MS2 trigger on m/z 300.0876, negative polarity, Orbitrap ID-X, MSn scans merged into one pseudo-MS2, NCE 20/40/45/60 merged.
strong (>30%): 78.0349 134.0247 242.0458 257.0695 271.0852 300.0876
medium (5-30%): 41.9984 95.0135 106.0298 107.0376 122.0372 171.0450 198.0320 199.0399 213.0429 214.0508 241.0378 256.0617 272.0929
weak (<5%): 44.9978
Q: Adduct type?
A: [M-H]-
Q: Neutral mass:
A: 301.0950
Q: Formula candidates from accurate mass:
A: C16H15NO5 (-0.5 ppm), C7H17F2N7S2 (-2.0 ppm), C9H21ClN3O4P (-3.1 ppm), C10H21Cl2N3O3 (-3.7 ppm), C17H11N5O (-4.9 ppm); 22 CHNOPSFCl formulas within 5 ppm
Q: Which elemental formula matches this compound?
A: C16H15NO5
Q: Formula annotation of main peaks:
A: 271.0852 C15H13NO4-; 257.0695 C14H11NO4-; 242.0458 C13H8NO4-; 134.0247 C7H4NO2-; 78.0349 C5H4N-
Q: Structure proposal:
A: c12cc(NC(=O)c3cc(OC)cc(OC)c3)ccc1OCO2
Q: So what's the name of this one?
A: N-(1,3-benzodioxol-5-yl)-3,5-dimethoxybenzamide
